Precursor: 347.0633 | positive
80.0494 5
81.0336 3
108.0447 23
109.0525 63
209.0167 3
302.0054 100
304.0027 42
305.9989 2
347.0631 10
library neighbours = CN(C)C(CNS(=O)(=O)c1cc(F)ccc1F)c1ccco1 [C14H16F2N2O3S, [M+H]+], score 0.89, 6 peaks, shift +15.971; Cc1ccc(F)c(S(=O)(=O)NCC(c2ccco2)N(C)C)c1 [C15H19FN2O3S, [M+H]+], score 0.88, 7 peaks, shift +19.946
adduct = [M+H]+
formula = C14H16ClFN2O3S
fragments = 302.0054 C12H10ClFNO3S+, 108.0447 C6H6NO+, 80.0494 C5H6N+
smiles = CN(C)C(CNS(=O)(=O)c1ccc(Cl)cc1F)c1ccco1
instrument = Bruker timsTOF Pro 2
collision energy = 20 eV
ccs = 172.9
